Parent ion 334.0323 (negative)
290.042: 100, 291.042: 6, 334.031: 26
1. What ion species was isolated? [M-H]-
2. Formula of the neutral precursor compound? C13H15ClFNO4S
3. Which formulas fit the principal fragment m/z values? 290.042 C12H14ClFNO2S-
4. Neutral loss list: CO2 (carbon dioxide) to 290.042
5. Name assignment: 1-(2-chloro-4-fluorobenzenesulfonyl)-6-methylpiperidine-3-carboxylic acid
6. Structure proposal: CC1CCC(C(=O)O)CN1S(=O)(=O)c1ccc(F)cc1Cl
7. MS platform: Bruker timsTOF Pro 2
8. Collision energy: 20 eV
9. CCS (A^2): 174.8
